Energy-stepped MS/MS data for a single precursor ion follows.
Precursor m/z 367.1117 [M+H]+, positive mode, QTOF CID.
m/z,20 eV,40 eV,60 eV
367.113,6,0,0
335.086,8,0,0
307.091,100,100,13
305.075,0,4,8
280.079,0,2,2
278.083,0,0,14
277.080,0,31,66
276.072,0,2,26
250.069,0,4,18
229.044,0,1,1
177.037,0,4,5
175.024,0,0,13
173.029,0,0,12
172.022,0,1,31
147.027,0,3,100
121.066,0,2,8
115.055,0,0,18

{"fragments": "307.091 C18H15N2OS+, 277.080 C17H13N2S+, 172.022 C10H6NS+", "formula": "C20H18N2O3S", "smiles": "COC(C(=O)Nc1nc(-c2ccc3c(c2)COC3)cs1)c1ccccc1", "name": "N-[4-(1,3-dihydro-2-benzofuran-5-yl)-1,3-thiazol-2-yl]-2-methoxy-2-phenylacetamide"}
